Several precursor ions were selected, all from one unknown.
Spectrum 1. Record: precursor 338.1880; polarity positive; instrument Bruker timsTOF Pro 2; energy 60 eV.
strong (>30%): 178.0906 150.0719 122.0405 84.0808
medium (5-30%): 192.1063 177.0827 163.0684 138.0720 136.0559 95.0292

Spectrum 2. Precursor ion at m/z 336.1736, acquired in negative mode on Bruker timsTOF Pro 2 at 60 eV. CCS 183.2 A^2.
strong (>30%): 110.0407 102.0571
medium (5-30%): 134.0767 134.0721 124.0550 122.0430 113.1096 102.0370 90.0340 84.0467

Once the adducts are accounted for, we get 337.1807 from 338.1880 as [M+H]+; 337.1809 from 336.1736 as [M-H]-.
formula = C17H24FN3O3
fragments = from the [M-H]- precursor, 122.0430 C7H5FN-, 113.1096 C6H13N2-, 110.0407 C6H5FN-, 102.0571 C4H8NO2-, 84.0467 C4H6NO-
smiles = CC(C(=O)N(C)C(C)C(=O)O)N1CCN(c2ccc(F)cc2)CC1
